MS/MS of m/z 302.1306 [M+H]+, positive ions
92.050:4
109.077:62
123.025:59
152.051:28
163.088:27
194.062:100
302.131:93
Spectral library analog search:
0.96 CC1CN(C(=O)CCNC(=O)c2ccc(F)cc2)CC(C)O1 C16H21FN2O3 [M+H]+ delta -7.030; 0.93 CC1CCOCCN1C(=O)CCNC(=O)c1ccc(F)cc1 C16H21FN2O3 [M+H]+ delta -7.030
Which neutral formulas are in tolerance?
C17H20NO2P (+0.5 ppm), C16H16FN3O2 (+2.2 ppm), C11H16F5N3O (+6.5 ppm); 32 CHNOPSFCl formulas within 10 ppm
What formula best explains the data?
C16H16FN3O2
Give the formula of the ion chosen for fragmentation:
C16H17FN3O2+
Groups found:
amide, benzene ring, pyridine, aryl fluoride
Deduced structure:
O=C(CCNC(=O)c1ccc(F)cc1)NCc1cccnc1
Instrument:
Bruker timsTOF Pro 2
Which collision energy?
20 eV
CCS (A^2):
164.9
